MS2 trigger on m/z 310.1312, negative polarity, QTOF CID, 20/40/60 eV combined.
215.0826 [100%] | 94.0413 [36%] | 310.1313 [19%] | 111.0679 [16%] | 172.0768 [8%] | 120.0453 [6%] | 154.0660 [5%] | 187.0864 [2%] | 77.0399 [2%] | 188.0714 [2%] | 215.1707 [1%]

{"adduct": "[M-H]-", "formula": "C16H17N5O2", "groups": "amide; benzene ring", "smiles": "CC(NC(=O)CCc1ncc(-c2ccccc2)o1)c1nc[nH]n1", "name": "3-(5-phenyl-1,3-oxazol-2-yl)-N-[1-(1H-1,2,4-triazol-3-yl)ethyl]propanamide"}
